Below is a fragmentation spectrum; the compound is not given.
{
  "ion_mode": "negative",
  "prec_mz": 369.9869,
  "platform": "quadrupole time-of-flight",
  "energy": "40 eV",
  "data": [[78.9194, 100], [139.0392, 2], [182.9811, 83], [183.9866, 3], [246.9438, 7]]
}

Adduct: [M-H]-
What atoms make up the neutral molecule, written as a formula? C13H14BrN3O3S
Functional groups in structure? sulfone, benzene ring, aryl bromide
Connectivity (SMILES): O=S(=O)(Cc1ccc(Br)cc1C)c1n[nH]c(=O)n1CC=C
Substance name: 3-[(4-bromo-2-methylphenyl)methanesulfonyl]-4-(prop-2-en-1-yl)-4,5-dihydro-1H-1,2,4-triazol-5-one
